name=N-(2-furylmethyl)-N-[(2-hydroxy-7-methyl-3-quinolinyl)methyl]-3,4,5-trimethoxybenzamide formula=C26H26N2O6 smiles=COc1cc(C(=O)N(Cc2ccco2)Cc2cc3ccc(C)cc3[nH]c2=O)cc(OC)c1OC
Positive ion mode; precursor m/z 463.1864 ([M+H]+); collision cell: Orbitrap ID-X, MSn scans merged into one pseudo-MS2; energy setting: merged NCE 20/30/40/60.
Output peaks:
81.033 93 C5H5O+
91.054 163 C7H7+
115.054 197
142.065 93 C10H8N+
143.073 204 C10H9N+
144.081 999 C10H10N+
157.052 130 C10H7NO+
172.076 358 C11H10NO+
195.065 259 C10H11O4+
244.073 88 C14H12O4+
252.102 159 C16H14NO2+
275.091 96 C15H15O5+
